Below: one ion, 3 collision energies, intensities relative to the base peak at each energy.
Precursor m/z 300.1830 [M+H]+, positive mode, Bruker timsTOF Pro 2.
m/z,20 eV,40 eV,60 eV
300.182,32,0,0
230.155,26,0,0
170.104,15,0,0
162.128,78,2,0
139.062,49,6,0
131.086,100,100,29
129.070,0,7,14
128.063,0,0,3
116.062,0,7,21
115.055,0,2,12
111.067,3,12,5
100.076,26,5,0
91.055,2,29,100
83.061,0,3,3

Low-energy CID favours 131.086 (C10H11+), whereas high-energy CID favours 91.055 (C7H7+).
1. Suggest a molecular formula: C16H21N5O
2. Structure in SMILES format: CN(C(=O)CCCc1nnn[nH]1)C1CCc2ccccc2C1
